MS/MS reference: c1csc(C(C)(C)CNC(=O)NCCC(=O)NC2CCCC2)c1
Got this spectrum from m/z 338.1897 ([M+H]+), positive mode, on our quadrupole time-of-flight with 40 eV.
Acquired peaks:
m/z|Relative|assignment
72.0447|23|C3H6NO+
86.0965|94|C5H12N+
97.0108|41|
115.0504|76|C4H7N2O2+
139.0580|100|C8H11S+
140.1072|83|C8H14NO+
157.1338|89|C8H17N2O+
183.1134|59|C9H15N2O2+
Ion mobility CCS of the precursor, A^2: 185.2
